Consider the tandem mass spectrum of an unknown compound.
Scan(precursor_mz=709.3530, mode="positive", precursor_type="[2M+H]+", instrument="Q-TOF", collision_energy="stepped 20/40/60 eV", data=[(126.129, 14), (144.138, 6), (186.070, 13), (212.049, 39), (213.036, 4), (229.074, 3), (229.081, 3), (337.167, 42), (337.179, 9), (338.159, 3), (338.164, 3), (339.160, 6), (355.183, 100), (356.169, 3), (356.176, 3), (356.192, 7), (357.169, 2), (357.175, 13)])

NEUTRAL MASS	354.1726
PRECURSOR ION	C32H53N8O6S2+
FRAGMENTS	212.049 C8H10N3O2S+; 186.070 C7H12N3OS+; 144.138 C8H18NO+; 126.129 C8H16N+
FORMULA	C16H26N4O3S
RDBE	6
GROUPS	alcohol, urea
SMILES	O=C(NCC1(O)CCCCCC1)Nc1nnc(C2CCOCC2)s1
